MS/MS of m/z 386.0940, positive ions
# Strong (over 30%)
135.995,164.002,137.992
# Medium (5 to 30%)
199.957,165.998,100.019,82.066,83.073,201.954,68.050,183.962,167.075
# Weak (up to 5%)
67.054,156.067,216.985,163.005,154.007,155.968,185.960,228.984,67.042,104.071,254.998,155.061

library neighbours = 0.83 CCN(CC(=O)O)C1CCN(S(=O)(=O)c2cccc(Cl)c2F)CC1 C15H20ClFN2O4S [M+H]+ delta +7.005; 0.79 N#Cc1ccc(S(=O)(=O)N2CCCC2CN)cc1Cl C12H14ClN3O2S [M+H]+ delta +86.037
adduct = [M+H]+
candidate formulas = C10H19ClF3N3O7 (+0.9 ppm), C16H20ClN3O4S (+1.1 ppm), C14H19F3NO6P (-9.1 ppm), C16H19NO8S (+9.3 ppm); 161 CHNOPSFCl formulas within 10 ppm
formula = C16H20ClN3O4S
smiles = CCN(CC(=O)O)C1CCN(S(=O)(=O)c2cc(Cl)ccc2C#N)CC1
instrument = Bruker timsTOF Pro 2
collision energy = 60 eV
ccs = 188.6
